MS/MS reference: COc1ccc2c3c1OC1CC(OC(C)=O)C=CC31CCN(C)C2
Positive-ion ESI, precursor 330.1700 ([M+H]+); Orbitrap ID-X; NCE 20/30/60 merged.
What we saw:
peak_mz = { 330.1695, 270.1487, 231.1016, 225.0911, 213.0909, 209.0960, 198.0675, 185.0960, 183.0441, 182.0726, 58.0650, 44.0494 };
relInt = { 926, 560, 64, 90, 999, 194, 767, 60, 85, 142, 129, 76 };
